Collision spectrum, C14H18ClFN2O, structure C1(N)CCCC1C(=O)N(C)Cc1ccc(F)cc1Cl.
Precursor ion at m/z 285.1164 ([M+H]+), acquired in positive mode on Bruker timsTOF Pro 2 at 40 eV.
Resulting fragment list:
<Mz>67.0542 69.0701 84.0810 95.0493 112.0759 143.0062 174.0486</Mz>
<y>6.3 4.8 12.4 4.2 8.5 100.0 3.8</y>
Collision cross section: 163.9
